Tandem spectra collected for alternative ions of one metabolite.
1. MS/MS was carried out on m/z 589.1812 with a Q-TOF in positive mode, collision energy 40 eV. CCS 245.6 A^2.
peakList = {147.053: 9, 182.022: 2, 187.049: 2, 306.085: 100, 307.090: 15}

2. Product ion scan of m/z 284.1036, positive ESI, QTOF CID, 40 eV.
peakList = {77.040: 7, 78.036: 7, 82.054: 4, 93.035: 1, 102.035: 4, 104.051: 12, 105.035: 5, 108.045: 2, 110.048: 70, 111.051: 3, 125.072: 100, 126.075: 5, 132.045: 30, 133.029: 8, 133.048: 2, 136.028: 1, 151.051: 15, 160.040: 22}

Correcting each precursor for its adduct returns 283.0960 from 589.1812 as [2M+Na]+; 283.0963 from 284.1036 as [M+H]+.
Identify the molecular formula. C15H13N3O3
Fragment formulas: from the [2M+Na]+ precursor, 306.085 C15H13N3NaO3+, 147.053 C6H8N2NaO+
SMILES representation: COc1cccnc1NC(=O)Cc1noc2ccccc12
What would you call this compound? 2-(1,2-benzoxazol-3-yl)-N-(3-methoxypyridin-2-yl)acetamide
